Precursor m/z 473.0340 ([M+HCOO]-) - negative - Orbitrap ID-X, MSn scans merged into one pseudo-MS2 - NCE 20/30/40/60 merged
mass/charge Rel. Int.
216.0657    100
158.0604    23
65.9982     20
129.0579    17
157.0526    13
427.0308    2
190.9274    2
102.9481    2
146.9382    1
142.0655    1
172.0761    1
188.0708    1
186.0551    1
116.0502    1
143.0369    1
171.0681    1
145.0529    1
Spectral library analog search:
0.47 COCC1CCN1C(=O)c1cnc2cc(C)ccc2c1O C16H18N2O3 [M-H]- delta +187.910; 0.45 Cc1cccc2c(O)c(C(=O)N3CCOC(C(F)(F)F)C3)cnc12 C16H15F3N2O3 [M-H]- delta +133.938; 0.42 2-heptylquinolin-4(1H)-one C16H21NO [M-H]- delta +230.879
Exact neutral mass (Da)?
428.0372
Which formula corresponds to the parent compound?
C20H17BrN2O4
Major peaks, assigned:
216.0657 C12H10NO3-, 158.0604 C10H8NO-, 129.0579 C9H7N-
What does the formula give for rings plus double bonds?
13
Substructure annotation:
ester, amide, methoxy, benzene ring, pyridine, aryl bromide
Annotation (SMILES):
C(Oc1cc(C(=O)OC)nc2ccc(C)cc12)C(=O)Nc1ccc(Br)cc1
